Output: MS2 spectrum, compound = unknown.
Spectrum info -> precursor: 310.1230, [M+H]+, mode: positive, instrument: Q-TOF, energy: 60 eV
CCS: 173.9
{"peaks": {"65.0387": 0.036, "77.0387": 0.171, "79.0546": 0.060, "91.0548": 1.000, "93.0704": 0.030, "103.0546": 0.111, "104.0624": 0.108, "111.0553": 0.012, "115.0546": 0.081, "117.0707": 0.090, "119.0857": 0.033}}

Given [M+H]+, one obtains M = 310.1230 - 1.0073 = 309.1157 Da.
39 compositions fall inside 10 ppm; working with C14H19N3O3S (+3.3 ppm; RDBE 7).
Fragments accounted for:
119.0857 C9H11+, loss of C5H9N3O3S
117.0707 C9H9+, loss of C5H11N3O3S
104.0624 C8H8+, loss of C6H12N3O3S
103.0546 C8H7+, loss of C6H13N3O3S
91.0548 C7H7+, loss of C7H13N3O3S; benzyl/tropylium
79.0546 C6H7+, loss of C8H13N3O3S
77.0387 C6H5+, loss of C8H15N3O3S; phenyl
So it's c1cc(S(=O)(=O)NCCc2nc(C)no2)ccc1C(C)C, which fits C14H19N3O3S.
